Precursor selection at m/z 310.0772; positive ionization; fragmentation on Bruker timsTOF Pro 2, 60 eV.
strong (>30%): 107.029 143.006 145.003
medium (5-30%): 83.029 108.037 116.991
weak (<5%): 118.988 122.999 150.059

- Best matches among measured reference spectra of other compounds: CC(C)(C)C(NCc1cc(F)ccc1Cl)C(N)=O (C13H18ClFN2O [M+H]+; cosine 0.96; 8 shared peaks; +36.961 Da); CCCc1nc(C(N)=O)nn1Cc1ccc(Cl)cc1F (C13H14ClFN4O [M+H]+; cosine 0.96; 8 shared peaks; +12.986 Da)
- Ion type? [M+H]+
- Which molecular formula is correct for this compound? C14H13ClFN3O2
- Annotation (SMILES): C1CC(C)(c2nc(Cc3ccc(F)cc3Cl)no2)C(=O)N1
